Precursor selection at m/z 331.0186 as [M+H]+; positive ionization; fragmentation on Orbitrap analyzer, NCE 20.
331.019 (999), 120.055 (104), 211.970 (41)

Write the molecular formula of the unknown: C14H11BrN4O
Resolved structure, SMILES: Cc1ccc(NC(=O)c2ccc3nccn3n2)c(Br)c1
